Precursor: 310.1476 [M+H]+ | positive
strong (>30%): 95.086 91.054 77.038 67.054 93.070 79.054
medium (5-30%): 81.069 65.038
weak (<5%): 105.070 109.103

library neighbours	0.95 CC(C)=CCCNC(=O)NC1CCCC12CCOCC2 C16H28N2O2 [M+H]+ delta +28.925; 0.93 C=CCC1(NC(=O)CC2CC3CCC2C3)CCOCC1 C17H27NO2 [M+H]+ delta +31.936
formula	C16H23NO3S
precursor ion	C16H24NO3S+
fragments	95.086 C7H11+, 91.054 C7H7+, 77.038 C6H5+
diagnostic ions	77.038 = phenyl
smiles	Cc1cccc(S(=O)(=O)NC2CCCC23CCOCC3)c1
instrument	Bruker timsTOF Pro 2
collision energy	60 eV
ccs	167.2
